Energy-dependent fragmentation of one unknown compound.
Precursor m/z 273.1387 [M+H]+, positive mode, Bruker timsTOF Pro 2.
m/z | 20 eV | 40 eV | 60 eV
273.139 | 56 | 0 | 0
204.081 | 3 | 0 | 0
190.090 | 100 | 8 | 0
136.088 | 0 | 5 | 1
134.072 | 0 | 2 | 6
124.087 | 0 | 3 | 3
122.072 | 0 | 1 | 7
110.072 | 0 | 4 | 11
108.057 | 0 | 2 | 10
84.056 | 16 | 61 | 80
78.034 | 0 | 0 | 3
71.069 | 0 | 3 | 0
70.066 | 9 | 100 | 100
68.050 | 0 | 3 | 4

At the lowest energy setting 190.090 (C8H16NO2S+) is the base peak; at the highest, 70.066 (C4H8N+) is.
{"fragments": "190.090 C8H16NO2S+, 110.072 C5H8N3+, 84.056 C3H6N3+, 70.066 C4H8N+", "formula": "C11H20N4O2S", "smiles": "S(=O)(=O)(CC(C)C)N1CCCC1c1nncn1C"}
